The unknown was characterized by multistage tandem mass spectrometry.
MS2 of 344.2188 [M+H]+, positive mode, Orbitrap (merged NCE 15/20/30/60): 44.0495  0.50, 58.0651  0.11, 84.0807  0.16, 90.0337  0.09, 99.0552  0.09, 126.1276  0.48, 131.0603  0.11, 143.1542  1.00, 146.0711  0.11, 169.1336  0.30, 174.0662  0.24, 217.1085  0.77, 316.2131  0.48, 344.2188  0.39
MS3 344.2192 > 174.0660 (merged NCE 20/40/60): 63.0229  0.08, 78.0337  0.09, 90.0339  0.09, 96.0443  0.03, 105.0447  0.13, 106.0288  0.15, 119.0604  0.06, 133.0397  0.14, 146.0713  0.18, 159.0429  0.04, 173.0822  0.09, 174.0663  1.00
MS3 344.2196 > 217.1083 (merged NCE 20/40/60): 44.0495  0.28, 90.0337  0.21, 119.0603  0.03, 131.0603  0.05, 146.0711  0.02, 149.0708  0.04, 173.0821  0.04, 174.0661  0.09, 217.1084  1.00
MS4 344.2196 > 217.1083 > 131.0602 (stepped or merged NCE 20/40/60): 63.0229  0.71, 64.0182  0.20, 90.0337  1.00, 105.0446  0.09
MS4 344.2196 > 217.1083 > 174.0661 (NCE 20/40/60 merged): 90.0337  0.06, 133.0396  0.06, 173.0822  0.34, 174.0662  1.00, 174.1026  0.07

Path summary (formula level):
C17H26N7O+ -(C8H18N4)-> C9H8N3O+
Empirical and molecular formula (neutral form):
C17H25N7O
Output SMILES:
Cc1nnnn1-c1cccc(NC(=O)NCCN2CCC(C)CC2)c1
